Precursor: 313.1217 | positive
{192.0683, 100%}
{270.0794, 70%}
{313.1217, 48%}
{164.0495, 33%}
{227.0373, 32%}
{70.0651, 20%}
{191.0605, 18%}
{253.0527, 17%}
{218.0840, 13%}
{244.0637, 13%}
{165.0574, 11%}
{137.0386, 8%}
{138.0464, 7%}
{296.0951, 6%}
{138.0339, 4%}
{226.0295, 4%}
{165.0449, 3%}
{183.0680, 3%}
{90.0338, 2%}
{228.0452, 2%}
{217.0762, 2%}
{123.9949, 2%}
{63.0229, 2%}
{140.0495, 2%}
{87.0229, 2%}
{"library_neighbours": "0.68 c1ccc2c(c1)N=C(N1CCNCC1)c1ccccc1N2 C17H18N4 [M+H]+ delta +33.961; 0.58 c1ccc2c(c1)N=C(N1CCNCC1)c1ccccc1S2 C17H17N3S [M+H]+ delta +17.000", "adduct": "[M+H]+", "formula": "C17H17ClN4", "smiles": "Clc1ccc2c(c1)N=C(N1CCNCC1)c1ccccc1N2", "name": "N-Desmethylclozapine", "instrument": "Orbitrap ID-X, MSn scans merged into one pseudo-MS2", "collision_energy": "merged NCE 20/40/45/60"}
